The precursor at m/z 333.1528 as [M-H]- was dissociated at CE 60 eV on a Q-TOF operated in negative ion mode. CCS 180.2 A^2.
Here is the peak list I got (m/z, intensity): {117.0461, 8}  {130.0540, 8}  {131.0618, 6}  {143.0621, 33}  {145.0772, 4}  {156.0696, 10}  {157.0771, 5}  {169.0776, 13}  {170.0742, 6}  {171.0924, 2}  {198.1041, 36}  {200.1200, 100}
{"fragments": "198.1041 C12H12N3-, 169.0776 C11H9N2-, 143.0621 C6H8FN2O-", "formula": "C17H20F2N4O", "smiles": "O=C(NC1CC(F)(F)C1)N1CCC(c2nc3ccccc3[nH]2)CC1", "name": "4-(1H-1,3-benzodiazol-2-yl)-N-(3,3-difluorocyclobutyl)piperidine-1-carboxamide"}
